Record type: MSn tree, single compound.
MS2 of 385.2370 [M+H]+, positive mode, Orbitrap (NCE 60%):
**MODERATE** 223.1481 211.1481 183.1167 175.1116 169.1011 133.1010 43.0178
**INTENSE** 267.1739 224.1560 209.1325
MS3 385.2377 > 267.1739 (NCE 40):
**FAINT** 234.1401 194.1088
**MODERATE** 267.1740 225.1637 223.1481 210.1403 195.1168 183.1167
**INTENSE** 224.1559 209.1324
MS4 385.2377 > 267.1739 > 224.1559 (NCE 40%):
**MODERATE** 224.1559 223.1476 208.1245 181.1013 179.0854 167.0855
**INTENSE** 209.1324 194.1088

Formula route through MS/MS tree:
C24H33O4+ -(C5H10O3)-> C19H23O+ -(C2H3O)-> C17H20+
formula	C24H32O4
class	Lipids and lipid-like molecules > Steroids and steroid derivatives > Pregnane steroids
smiles	CC(=O)OC1(C(C)=O)CCC2C3C=C(C)C4=CC(=O)CCC4(C)C3CCC21C
name	Megestrol acetate
